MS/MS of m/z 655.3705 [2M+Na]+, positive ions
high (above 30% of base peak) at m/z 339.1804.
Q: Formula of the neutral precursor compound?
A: C17H24N4O2
Q: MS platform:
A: Bruker timsTOF Pro 2
Q: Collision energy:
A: 20 eV
Q: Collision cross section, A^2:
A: 265.9
